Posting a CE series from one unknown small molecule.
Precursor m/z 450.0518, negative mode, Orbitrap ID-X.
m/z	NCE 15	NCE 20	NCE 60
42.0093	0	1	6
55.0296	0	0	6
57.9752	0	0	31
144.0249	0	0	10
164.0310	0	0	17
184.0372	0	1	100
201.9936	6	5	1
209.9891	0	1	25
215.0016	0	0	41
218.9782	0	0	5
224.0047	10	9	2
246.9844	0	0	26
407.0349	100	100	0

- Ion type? [M-H]-
- Elemental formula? C18H13ClF3N7S
- Assigned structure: c1(SCc2nnnn2-c2ccc(C(F)(F)F)cc2)nnc(-c2ccccc2Cl)n1C
